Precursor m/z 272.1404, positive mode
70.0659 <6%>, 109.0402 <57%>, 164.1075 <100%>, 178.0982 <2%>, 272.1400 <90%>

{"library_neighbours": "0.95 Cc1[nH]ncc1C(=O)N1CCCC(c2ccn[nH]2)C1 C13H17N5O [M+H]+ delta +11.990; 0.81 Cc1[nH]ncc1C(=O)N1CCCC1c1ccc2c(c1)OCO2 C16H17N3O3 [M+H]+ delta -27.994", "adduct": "[M+H]+", "neutral_mass": "271.1321", "formula": "C15H17N3O2", "fragments": "164.1075 C10H14NO+, 109.0402 C5H5N2O+, 70.0659 C4H8N+", "smiles": "Cc1nc(C(=O)N2CCC(Oc3ccccc3)C2)c[nH]1", "instrument": "Bruker timsTOF Pro 2", "collision_energy": "20 eV"}
